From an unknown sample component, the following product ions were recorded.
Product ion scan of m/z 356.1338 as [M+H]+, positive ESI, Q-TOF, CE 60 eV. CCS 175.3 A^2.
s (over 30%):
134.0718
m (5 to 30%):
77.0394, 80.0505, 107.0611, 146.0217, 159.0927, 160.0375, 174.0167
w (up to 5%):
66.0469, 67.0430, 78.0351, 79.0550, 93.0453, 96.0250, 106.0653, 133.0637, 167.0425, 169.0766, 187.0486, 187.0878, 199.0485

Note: [M+H]+ assumed; M = 356.1338 - 1.0073 = 355.1265 Da.
formula_candidates=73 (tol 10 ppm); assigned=C15H16F3N5O2; error=+2.6 ppm; rdbe=9
Annotated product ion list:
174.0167 C7H3F3NO+, loss of C8H14N4O
146.0217 C6H3F3N+, loss of C9H14N4O2
134.0718 C7H8N3+, loss of C8H9F3N2O2
93.0453 C5H5N2+, loss of C10H12F3N3O2
In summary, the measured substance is COCc1nc2n(n1)CC(NC(=O)c1cccnc1C(F)(F)F)CC2, of composition C15H16F3N5O2.
